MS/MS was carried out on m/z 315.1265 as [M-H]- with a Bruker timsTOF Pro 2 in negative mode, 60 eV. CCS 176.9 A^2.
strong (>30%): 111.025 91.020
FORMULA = C16H17FN4O2
PRECURSOR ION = C16H16FN4O2-
FRAGMENTS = 111.025 C6H4FO-
SMILES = O=C(NC1CCN(c2cccnn2)CC1)c1c(O)cccc1F
